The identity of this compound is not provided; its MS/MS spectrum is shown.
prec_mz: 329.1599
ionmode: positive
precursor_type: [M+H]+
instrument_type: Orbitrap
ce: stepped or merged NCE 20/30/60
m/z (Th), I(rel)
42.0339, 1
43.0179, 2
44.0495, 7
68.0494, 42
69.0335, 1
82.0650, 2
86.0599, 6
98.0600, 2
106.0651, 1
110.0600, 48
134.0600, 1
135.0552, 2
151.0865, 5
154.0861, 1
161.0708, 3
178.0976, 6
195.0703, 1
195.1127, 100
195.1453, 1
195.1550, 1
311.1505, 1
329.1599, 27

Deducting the [M+H]+ adduct from the precursor gives 329.1599 - 1.0073 = 328.1526 Da.
23 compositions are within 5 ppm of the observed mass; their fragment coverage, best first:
C11H21N8O2P +0.4 ppm, 99%
C10H17FN10O2 +1.9 ppm, 99%
C17H20N4O3 -2.8 ppm, 99%
C12H21ClN8O -0.2 ppm, 98%
C9H22ClFN8O2 -3.7 ppm, 70%
Coverage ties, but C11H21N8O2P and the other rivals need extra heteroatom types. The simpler C17H20N4O3 is right (-2.8 ppm; RDBE 10).
Taking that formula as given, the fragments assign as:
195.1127 C10H15N2O2+, loss of C7H6N2O
178.0976 C9H12N3O+, loss of C8H9NO2
110.0600 C6H8NO+, loss of C11H13N3O2
68.0494 C4H6N+, loss of C13H15N3O3
44.0495 C2H6N+, loss of C15H15N3O3
The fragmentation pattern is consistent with Cc1noc(C)c1CCC(=O)NCCn1cc(-c2ccco2)cn1, formula C17H20N4O3.
